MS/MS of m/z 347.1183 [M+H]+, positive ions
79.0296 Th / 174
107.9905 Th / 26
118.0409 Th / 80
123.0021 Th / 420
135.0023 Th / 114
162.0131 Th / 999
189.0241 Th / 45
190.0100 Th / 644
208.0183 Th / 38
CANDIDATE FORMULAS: C24H14N2O (+1.2 ppm), C16H18N4O3S (+3.1 ppm), C10H21Cl2FN6O2 (+6.7 ppm), C13H28ClO4PS (-7.0 ppm); 89 CHNOPSFCl formulas within 10 ppm
FORMULA: C16H18N4O3S
PRECURSOR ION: C16H19N4O3S+
SMILES: O=C(O)CCC1CCCCN1C(=O)c1csc(-c2ncccn2)n1
INSTRUMENT: Bruker timsTOF Pro 2
COLLISION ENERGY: 60 eV
CCS: 177.4
